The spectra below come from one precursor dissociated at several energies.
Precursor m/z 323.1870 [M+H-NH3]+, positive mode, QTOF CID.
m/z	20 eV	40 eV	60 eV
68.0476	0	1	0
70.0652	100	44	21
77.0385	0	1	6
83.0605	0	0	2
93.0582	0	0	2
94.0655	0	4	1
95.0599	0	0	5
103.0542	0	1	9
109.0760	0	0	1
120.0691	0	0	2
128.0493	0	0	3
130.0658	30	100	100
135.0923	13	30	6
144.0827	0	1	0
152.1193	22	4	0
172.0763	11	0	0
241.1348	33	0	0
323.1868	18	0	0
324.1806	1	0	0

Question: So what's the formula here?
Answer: C19H25N5O
Question: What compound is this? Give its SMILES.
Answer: Cc1nn(C)cc1C(C)NC(=O)NCCc1c[nH]c2c(C)cccc12
